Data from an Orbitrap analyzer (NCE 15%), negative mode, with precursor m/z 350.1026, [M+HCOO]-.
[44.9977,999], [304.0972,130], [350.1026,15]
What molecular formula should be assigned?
C14H16ClN5O
Major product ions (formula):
304.0972 C14H15ClN5O-
Which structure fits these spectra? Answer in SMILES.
O=C(NCc1ccc(Cl)cc1)N1CC(Cn2ccnn2)C1
